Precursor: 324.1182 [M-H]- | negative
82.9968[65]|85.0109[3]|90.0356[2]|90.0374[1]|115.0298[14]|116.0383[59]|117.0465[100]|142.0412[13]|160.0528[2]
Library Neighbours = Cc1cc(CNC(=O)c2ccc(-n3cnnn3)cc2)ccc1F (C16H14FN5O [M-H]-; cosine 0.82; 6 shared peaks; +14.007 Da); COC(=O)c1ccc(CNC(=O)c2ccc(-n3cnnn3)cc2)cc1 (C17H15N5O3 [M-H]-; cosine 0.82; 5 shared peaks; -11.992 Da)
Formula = C18H19N3OS
Fragments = 142.0412 C8H4N3-, 117.0465 C7H5N2-, 116.0383 C7H4N2-, 115.0298 C7H3N2-, 82.9968 C4H3S-
Smiles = O=C(NC(c1cccs1)C1CCCC1)c1cccc2cn[nH]c12
Instrument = Bruker timsTOF Pro 2
Collision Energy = 60 eV
Ccs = 179.8
